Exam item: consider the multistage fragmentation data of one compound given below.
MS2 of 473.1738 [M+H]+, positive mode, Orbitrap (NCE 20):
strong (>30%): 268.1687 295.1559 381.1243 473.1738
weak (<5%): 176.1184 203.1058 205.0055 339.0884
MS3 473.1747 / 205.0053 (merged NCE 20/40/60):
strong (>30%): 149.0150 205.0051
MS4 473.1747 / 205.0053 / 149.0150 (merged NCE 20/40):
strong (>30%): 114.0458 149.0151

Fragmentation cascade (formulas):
C27H26ClN4O2+, minus C16H20N4 gives C11H6ClO2+, minus C2O2 gives C9H6Cl+
Formula	C27H25ClN4O2
Class	Benzenoids > Benzene and substituted derivatives > Anilides
Smiles	O=C(c1ccc(-c2ccc(Cl)cc2)o1)N(Cc1ccccn1)c1ccc(N2CCNCC2)cc1
Name	MK2-IN-1
